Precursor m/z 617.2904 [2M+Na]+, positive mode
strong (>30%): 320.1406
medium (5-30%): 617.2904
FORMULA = C14H23N3O2S
INSTRUMENT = Bruker timsTOF Pro 2
COLLISION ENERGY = 20 eV
CCS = 255.6
